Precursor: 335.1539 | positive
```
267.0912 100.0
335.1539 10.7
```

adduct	[M+H]+
formula	C16H22N4O2S
rdbe	8
smiles	CCCc1nc(SC2CCCC2)c2c(=O)n(C)c(=O)n(C)c2n1
instrument	Orbitrap ID-X
collision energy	NCE 20
